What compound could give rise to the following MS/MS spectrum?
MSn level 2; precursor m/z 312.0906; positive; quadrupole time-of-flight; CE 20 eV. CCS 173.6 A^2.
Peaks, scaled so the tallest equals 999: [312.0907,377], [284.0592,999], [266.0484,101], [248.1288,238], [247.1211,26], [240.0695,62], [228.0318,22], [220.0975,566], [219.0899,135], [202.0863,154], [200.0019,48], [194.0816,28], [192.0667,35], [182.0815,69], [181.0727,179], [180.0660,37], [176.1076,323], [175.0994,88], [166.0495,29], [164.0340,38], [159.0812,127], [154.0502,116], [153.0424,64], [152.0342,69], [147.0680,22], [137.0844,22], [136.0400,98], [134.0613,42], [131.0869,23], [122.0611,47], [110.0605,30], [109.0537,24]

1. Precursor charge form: [M+H-CH3OH]+
2. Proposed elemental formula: C15H21NO6S
3. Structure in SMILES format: C(=O)(OCC)c1ccc(NS(=O)(=O)CC2(OC)CCC2)c(O)c1
